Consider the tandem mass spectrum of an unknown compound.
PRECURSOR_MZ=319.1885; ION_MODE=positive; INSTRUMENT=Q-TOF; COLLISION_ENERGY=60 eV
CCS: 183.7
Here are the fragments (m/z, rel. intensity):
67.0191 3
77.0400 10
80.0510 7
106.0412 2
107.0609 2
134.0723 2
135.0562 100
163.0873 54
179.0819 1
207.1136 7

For [M+H]+ the neutral molecule weighs 319.1885 - 1.0073 = 318.1812.
25 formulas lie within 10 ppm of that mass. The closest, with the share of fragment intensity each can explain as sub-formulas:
C12H23FN6O3 -1.1 ppm, 99%
C15H22N6O2 +2.5 ppm, 100%
C10H23ClN10 +5.2 ppm, 98%
C16H31O2PS +9.4 ppm, 92%
Fragment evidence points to C15H22N6O2; deviation +2.5 ppm, 8 rings plus double bonds.
Reading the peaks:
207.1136 C11H15N2O2+, loss of C4H8N4
163.0873 C9H11N2O+, loss of C6H12N4O
135.0562 C7H7N2O+, loss of C8H16N4O
Fragment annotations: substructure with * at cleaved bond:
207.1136 *C(=O)c1nn(CC)c2c1CC(C)OC2C
Solution: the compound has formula C15H22N6O2 and SMILES CCn1nc(C(=O)NCc2nc(C)n[nH]2)c2c1C(C)OC(C)C2.
